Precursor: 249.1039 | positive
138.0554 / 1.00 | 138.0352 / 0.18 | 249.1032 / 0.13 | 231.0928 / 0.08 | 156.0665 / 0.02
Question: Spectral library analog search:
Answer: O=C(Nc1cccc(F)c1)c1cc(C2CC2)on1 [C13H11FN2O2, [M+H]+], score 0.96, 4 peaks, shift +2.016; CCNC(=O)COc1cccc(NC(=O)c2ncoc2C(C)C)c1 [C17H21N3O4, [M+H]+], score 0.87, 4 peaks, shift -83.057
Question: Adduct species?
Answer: [M+H]+
Question: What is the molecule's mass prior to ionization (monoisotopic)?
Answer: 248.0961
Question: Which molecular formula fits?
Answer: C13H13FN2O2
Question: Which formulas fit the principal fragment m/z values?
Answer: 231.0928 C13H12FN2O+; 138.0554 C7H8NO2+; 138.0352 C7H5FNO+
Question: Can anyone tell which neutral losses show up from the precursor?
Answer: H2O (water) to 231.0928
Question: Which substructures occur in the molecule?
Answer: amide, benzene ring, aryl fluoride
Question: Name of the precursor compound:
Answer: N-(3-fluorophenyl)-5-(propan-2-yl)-1,2-oxazole-3-carboxamide
Question: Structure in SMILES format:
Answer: CC(C)c1cc(C(=O)Nc2cccc(F)c2)no1
Question: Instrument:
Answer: Bruker timsTOF Pro 2
Question: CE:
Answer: 20 eV
Question: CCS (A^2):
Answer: 157.3
